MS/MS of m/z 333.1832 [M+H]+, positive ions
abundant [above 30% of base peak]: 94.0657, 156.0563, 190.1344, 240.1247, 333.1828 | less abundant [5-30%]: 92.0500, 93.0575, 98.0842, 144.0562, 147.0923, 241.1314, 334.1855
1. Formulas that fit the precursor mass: C16H21FN6O (-0.5 ppm), C19H20N6 (+2.9 ppm), C11H21F5N6 (+3.4 ppm), C16H24N6S (-7.2 ppm); 35 CHNOPSFCl formulas within 10 ppm
2. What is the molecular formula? C19H20N6
3. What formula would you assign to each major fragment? 240.1247 C13H14N5+; 190.1344 C11H16N3+; 156.0563 C9H6N3+; 147.0923 C9H11N2+; 144.0562 C8H6N3+; 94.0657 C6H8N+; 93.0575 C6H7N+; 92.0500 C6H6N+
4. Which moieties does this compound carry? tertiary amine; nitrile; pyridine; piperazine; imidazole
5. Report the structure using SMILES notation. N#Cc1ccc2ncc(CN3CCN(Cc4cccnc4)CC3)n2c1
6. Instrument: Bruker timsTOF Pro 2
7. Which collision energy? stepped 20/40/60 eV
